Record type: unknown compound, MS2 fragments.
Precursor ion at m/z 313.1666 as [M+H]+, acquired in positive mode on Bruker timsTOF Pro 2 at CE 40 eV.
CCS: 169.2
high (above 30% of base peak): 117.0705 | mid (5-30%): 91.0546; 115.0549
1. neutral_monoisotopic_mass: 312.1586
2. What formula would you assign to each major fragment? 117.0705 C9H9+, 115.0549 C9H7+, 91.0546 C7H7+
3. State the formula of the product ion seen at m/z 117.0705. C9H9+
4. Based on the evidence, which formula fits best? C17H20N4O2
5. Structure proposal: Cn1cnnc1C1CN(C(=O)C2(c3ccccc3)CC2)CCO1
